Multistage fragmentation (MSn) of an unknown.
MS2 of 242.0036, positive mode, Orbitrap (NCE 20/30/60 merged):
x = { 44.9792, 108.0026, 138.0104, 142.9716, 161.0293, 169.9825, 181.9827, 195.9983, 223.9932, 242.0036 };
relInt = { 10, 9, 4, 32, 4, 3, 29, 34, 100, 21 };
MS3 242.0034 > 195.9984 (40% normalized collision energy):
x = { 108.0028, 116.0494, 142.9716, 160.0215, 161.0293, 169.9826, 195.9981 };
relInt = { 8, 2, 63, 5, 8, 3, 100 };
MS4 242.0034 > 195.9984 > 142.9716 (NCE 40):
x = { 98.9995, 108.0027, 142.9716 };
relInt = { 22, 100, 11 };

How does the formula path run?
C10H9ClNO2S+ -(CH2O2)-> C9H7ClNS+ -(C3H3N)-> C6H4ClS+
Selected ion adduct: [M+H]+
Give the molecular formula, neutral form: C10H8ClNO2S
What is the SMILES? O=C(O)CCc1nc2cc(Cl)ccc2s1
